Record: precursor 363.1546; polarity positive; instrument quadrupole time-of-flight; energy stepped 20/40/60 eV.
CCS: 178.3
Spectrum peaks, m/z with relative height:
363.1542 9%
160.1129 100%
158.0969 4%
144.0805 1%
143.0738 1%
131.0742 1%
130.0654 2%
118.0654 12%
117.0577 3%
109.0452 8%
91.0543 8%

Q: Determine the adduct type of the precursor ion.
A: [M+H]+
Q: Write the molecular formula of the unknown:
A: C19H23FN2O2S
Q: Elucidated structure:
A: CN(Cc1ccccc1N1CCCC1)S(=O)(=O)Cc1ccc(F)cc1
